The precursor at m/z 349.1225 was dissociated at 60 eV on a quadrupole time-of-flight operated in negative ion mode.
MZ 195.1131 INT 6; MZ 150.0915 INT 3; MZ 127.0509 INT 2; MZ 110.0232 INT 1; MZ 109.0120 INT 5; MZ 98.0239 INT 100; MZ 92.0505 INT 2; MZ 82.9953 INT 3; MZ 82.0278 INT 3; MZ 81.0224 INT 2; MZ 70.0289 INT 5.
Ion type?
[M-H]-
Which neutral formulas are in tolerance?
C17H22N2O4S (-0.7 ppm), C15H24FO6P (+0.9 ppm), C12H19F5N2O4 (+9.4 ppm); 80 CHNOPSFCl formulas within 10 ppm
Which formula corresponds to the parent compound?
C17H22N2O4S
Identify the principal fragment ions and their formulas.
195.1131 C10H15N2O2-, 109.0120 C6H5S-, 98.0239 C4H4NO2-, 82.0278 C4H4NO-, 70.0289 C3H4NO-
Suggested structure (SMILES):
O=C(O)CC(NC(=O)C1CC(=O)N(C2CCCC2)C1)c1cccs1
Name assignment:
3-[(1-cyclopentyl-5-oxopyrrolidin-3-yl)formamido]-3-(thiophen-2-yl)propanoic acid
